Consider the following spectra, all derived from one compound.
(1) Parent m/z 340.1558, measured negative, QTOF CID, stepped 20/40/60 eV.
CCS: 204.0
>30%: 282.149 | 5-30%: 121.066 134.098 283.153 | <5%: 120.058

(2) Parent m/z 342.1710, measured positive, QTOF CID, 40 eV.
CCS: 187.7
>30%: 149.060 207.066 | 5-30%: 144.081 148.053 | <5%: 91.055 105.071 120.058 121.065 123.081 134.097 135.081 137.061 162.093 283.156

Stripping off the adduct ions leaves 341.1631 from 340.1558 as [M-H]-; 341.1637 from 342.1710 as [M+H]+.
What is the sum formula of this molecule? C20H23NO4
Key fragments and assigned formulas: from the [M+H]+ precursor, 207.066 C11H11O4+, 149.060 C9H9O2+, 148.053 C9H8O2+, 144.081 C10H10N+, 120.058 C8H8O+
Best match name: 2-{4-[(2-ethyl-6-methylphenyl)carbamoyl]-2,6-dimethylphenoxy}acetic acid
Inferred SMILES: CCc1cccc(C)c1NC(=O)c1cc(C)c(OCC(=O)O)c(C)c1
